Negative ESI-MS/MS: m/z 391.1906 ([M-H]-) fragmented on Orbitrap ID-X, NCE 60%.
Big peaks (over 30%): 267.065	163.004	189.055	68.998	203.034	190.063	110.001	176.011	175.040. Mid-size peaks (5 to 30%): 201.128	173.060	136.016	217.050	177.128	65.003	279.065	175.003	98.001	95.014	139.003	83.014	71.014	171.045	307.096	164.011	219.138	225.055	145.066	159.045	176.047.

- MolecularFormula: C25H28O4
- Formula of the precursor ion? C25H27O4-
- Which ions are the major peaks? 267.065 C16H11O4-; 203.034 C11H7O4-; 189.055 C11H9O3-; 163.004 C8H3O4-; 68.998 C3HO2-
- Biosynthetic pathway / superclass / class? Shikimates and Phenylpropanoids > Flavonoids > Flavanones
- Structure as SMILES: CC(C)=CCCC(C)=CCc1c(O)cc(O)c2c1OC(c1ccccc1)CC2=O
- Assigned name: 8-[(2E)-3,7-dimethylocta-2,6-dienyl]-5,7-dihydroxy-2-phenyl-2,3-dihydrochromen-4-one
- Isolated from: Helichrysum hyphocephalum, Boesenbergia rotunda
